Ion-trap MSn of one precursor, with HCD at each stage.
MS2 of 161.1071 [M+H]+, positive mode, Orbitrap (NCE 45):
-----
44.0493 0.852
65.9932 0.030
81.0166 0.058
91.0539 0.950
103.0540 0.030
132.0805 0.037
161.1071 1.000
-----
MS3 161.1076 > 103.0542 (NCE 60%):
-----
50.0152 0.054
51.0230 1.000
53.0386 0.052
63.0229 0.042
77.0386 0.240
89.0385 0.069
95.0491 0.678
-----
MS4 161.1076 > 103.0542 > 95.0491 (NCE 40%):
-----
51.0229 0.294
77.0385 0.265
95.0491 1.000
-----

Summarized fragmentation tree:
C10H13N2+ -(C2H6N2)-> C8H7+
Determine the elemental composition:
C10H12N2
Ontology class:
Benzenoids / Benzene and substituted derivatives
2D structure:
c1ccc(CC2=NCCN2)cc1
